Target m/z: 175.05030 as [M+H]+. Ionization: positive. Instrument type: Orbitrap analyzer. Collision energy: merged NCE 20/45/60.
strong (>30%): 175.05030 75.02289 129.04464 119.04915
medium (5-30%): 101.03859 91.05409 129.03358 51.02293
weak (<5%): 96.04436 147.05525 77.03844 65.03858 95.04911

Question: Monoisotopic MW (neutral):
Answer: 174.0429
Question: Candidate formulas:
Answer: C9H6N2O2 (+0.6 ppm), C6H10ClF3 (+4.1 ppm), C4H9F3N2S (-4.8 ppm)
Question: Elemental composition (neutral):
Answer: C9H6N2O2
Question: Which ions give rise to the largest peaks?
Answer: 147.05525 C8H7N2O+; 129.04464 C8H5N2+
Question: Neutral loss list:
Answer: CO (carbon monoxide) to 147.05525, CH2O2 (formic acid (or H2O + CO)) to 129.04464
Question: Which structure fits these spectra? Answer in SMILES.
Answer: O=C(O)c1cc2ccccc2nn1
Question: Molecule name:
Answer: cinnoline-3-carboxylic acid
